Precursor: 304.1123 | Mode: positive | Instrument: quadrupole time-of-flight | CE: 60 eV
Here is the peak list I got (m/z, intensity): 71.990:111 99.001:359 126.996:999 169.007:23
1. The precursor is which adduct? [M+H]+
2. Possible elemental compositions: C9H16F3N3O5 (+2.7 ppm), C15H17N3O2S (+2.9 ppm), C17H15F2NO2 (-6.8 ppm), C10H17F4N3OS (+7.2 ppm), C10H15F2N7S (-9.1 ppm); 44 CHNOPSFCl formulas within 10 ppm
3. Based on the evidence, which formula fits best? C15H17N3O2S
4. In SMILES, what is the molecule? CC(=O)Nc1nc(C(=O)N(C)c2cc(C)cc(C)c2)cs1
5. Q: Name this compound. N-(3,5-dimethylphenyl)-2-acetamido-N-methyl-1,3-thiazole-4-carboxamide
